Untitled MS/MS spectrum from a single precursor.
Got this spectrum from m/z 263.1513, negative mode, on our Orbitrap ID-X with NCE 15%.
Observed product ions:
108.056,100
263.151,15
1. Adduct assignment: [M-H]-
2. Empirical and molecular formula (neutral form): C13H20N4O2
3. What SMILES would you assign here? Cc1nccc(NC(=O)NC(C)C2CCOCC2)n1
